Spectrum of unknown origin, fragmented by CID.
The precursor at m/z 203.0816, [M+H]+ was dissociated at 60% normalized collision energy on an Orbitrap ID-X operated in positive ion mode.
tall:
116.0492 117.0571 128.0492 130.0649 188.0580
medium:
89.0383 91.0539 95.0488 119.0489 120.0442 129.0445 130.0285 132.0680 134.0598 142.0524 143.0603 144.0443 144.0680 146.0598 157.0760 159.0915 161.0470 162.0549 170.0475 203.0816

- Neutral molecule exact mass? 202.0742
- Formula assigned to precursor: C11H11N2O2+
- Base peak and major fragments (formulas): 188.0580 C10H8N2O2+; 130.0649 C9H8N+; 128.0492 C9H6N+
- Annotation, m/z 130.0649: C9H8N+
- What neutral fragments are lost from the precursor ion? CH3 (a methyl radical) to 188.0580
- Formula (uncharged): C11H10N2O2
- How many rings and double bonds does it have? 8
- Detected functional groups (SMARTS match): carboxylic acid, aniline nitrogen, benzene ring, pyridine
- Annotation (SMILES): n1c(NC)cc(C(=O)O)c2ccccc12
